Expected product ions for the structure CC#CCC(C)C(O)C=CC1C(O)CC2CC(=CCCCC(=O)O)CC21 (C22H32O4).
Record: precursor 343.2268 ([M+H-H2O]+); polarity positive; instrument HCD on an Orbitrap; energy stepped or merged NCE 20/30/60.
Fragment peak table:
strong: 55.0541 [C4H7+] 79.0541 [C6H7+] 91.0541 [C7H7+] 93.0698 [C7H9+] 105.0699 [C8H9+] 117.0699 [C9H9+] 119.0856 [C9H11+] 121.1012 [C9H13+] 129.0699 [C10H9+] 131.0854 [C10H11+] 145.1014 [C11H13+] 159.1170 [C12H15+]
